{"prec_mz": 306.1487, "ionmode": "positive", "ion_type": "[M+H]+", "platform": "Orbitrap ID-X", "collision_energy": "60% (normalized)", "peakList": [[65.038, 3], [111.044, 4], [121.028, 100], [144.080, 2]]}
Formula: C20H19NO2
Smiles: CC(C)Oc1ccc(C(=O)Nc2ccc3ccccc3c2)cc1
